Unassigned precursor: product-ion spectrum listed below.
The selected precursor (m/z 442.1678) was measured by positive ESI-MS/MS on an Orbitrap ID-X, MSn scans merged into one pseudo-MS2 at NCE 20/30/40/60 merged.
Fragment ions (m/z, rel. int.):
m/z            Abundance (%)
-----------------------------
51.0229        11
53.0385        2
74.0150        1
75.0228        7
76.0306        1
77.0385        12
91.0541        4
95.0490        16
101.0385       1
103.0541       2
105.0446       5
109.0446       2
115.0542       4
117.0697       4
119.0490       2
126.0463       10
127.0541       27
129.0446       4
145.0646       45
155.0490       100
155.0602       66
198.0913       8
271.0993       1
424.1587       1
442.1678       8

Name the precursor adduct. [M+H]+
Elemental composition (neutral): C25H20FN5O2
Detected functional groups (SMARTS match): amide, benzene ring, pyrazole, pyrimidine, aryl fluoride
Candidate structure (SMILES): O=C(NCCn1ncc2c(=O)n(Cc3ccc(F)cc3)cnc21)c1cccc2ccccc12
